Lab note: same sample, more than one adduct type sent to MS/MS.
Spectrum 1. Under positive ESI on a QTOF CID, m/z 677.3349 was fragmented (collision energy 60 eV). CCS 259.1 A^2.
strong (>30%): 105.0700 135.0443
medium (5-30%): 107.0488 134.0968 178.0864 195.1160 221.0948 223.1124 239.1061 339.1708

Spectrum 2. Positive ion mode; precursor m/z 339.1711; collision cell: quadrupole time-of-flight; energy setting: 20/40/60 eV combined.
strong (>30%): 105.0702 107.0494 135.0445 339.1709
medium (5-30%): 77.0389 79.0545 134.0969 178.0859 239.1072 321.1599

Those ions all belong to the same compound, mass 338.1638 from 677.3349 as [2M+H]+, 338.1638 from 339.1711 as [M+H]+.
1. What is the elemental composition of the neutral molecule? C20H22N2O3
2. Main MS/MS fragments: from the [2M+H]+ precursor, 339.1708 C20H23N2O3+, 178.0864 C10H12NO2+, 135.0443 C8H7O2+, 134.0968 C9H12N+, 105.0700 C8H9+
3. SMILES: Cc1ccc(CN2CCC(NCc3ccc(C(=O)O)cc3)C2=O)cc1
